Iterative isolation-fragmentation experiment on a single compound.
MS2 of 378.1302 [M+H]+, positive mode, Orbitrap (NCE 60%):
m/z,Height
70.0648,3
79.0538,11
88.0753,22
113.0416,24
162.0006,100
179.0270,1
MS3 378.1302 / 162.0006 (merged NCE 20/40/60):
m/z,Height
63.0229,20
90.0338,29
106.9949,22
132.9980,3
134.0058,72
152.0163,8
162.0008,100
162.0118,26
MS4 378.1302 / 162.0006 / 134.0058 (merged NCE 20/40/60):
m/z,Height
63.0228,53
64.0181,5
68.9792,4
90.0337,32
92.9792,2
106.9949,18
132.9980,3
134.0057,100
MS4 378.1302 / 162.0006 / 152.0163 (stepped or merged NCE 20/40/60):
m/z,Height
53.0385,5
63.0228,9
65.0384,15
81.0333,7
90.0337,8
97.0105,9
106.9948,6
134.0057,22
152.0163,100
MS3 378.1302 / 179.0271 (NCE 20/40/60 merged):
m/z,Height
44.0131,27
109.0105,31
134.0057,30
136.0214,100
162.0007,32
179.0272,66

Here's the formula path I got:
C18H24N3O2S2+, minus C10H20N2OS gives C8H4NOS+, minus CO gives C7H4NS+
C18H24N3O2S2+, minus C10H17NOS gives C8H7N2OS+
{"formula": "C18H23N3O2S2", "smiles": "O=C(NCC1(N2CCOCC2)CCSCC1)c1ccc2ncsc2c1"}
